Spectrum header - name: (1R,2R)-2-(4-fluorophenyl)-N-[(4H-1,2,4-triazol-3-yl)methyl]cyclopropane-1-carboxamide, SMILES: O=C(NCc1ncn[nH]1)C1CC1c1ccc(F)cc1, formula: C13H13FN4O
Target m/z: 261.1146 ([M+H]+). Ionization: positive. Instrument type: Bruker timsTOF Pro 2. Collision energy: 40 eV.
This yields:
1) 82.0412 (7.3)
2) 99.0678 (6.0)
3) 109.0461 (15.9)
4) 115.0552 (36.5)
5) 125.0397 (10.5)
6) 133.0458 (17.6)
7) 135.0614 (52.5)
8) 145.0455 (100.0)
9) 162.0482 (2.1)
10) 163.0562 (19.6)
11) 173.0520 (9.7)
Collision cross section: 167.4
